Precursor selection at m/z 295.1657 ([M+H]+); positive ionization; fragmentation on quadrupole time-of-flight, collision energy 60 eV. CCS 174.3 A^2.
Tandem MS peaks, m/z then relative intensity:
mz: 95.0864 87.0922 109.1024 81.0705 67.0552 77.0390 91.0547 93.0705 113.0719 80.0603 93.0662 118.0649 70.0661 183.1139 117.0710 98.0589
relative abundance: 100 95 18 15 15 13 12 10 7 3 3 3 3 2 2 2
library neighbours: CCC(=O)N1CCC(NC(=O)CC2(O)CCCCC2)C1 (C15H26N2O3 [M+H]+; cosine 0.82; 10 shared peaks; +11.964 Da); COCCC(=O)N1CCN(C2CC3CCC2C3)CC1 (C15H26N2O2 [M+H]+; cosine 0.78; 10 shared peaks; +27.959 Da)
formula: C15H22N2O4
groups: carboxylic acid; amide; piperazine
smiles: O=C(O)C(=O)N1CCN(C(=O)CC2CC3CCC2C3)CC1
name: 2-[4-(2-{bicyclo[2.2.1]heptan-2-yl}acetyl)piperazin-1-yl]-2-oxoacetic acid
